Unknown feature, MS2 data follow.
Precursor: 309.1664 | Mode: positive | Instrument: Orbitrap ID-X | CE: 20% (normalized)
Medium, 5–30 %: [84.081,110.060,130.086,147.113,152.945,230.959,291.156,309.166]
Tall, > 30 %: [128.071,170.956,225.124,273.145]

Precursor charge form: [M+H]+
Neutral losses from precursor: H2O (water) to 291.156, H4O2 (two waters) to 273.145
Chemical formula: C12H24N2O7
Pathway, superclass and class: Carbohydrates / Aminosugars and aminoglycosides / Aminosugars
Which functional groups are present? carboxylic acid, ketone, alcohol, primary amine, secondary amine
Name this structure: fructosyl-lysine
Report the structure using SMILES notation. OC(C(O)CO)C(O)C(=O)CNCCCCC(N)C(=O)O
List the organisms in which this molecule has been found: Escherichia coli
